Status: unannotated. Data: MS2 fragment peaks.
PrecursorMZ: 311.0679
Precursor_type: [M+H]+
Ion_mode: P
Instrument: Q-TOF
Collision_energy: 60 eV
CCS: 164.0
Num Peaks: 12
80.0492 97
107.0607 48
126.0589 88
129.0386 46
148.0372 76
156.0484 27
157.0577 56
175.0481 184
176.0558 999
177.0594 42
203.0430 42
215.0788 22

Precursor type [M+H]+; M(neutral) = 311.0679 - 1.0073 = 310.0606 Da.
Neutral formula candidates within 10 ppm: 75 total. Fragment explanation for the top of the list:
C11H11ClF4N4 -0.7 ppm, 100%
C9H7F5N6O +1.5 ppm, 99%
C10H12F2N2O7 -2.0 ppm, 100%
C11H13F3N2O3S +2.3 ppm, 100%
C9H10N8O3S +3.1 ppm, 100%
On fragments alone C11H13F3N2O3S and C11H11ClF4N4 are a draw. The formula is C11H13F3N2O3S (+2.3 ppm, RDBE 5).
Annotated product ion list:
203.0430 C8H6F3N2O+, loss of C3H8O2S
175.0481 C7H6F3N2+, loss of C4H8O3S
157.0577 C7H7F2N2+, loss of C4H7FO3S
Record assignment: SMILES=c1cc(C(F)(F)F)cc(NC(=O)CC)c1NS(C)(=O)=O; formula=C11H13F3N2O3S
